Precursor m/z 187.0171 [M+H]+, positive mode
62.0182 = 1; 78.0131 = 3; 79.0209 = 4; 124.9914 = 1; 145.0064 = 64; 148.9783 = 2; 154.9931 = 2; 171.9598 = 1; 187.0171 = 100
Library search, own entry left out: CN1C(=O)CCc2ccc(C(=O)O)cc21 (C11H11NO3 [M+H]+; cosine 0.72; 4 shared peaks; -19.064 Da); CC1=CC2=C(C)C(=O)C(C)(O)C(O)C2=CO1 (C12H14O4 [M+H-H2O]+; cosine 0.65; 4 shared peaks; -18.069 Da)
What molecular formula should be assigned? C6H6N2O3S
Which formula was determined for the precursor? C6H7N2O3S+
Interpreted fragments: 145.0064 C4H5N2O2S+
Neutral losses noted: C2H2O (ketene) to 145.0064
Elucidated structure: CC(=O)Nc1nc(C(=O)O)cs1
Instrument: Orbitrap ID-X
Which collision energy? NCE 20%
